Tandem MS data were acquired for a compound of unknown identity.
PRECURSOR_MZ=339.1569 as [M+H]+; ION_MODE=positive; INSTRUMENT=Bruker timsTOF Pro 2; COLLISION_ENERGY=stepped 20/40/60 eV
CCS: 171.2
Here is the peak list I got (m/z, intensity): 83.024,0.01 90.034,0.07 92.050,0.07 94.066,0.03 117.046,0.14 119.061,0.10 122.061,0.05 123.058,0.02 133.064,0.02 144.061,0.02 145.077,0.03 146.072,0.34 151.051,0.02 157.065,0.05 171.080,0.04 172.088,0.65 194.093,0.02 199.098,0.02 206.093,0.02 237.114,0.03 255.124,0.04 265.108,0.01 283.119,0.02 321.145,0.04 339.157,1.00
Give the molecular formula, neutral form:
C17H18N6O2
Write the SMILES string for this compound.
C1C(N2CC(c3nc(C)no3)CC2=O)CN1c1nc(C)ccc1C#N
